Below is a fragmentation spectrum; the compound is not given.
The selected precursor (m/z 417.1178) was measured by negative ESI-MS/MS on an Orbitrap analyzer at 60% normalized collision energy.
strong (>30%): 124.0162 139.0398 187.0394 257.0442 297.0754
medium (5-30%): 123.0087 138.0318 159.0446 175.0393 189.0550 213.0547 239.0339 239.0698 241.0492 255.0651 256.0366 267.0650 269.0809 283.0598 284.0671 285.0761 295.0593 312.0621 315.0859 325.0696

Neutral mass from [M-H]-: 417.1178 + 1.0073 = 418.1251 Da.
How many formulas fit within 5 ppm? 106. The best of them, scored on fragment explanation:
C18H14N10O3 +0.1 ppm, 94%
C22H23FO5S +0.1 ppm, 100%
C15H23FN6O3S2 -1.5 ppm, 96%
C21H22O9 -3.1 ppm, 100%
Tie-break: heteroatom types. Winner C21H22O9 (-3.1 ppm, RDBE 11); runner-up C22H23FO5S needs more element kinds.
Assigned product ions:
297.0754 C17H13O5-, loss of C4H8O4
257.0442 C14H9O5-, loss of C7H12O4
187.0394 C11H7O3-, loss of C10H14O6
139.0398 C7H7O3-, loss of C14H14O6
124.0162 C6H4O3-, loss of C15H17O6
The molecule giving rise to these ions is COc1cc(C2c3cc4c(c(O)c3CC(CO)C2C(=O)O)OCO4)cc(OC)c1O (C21H22O9).
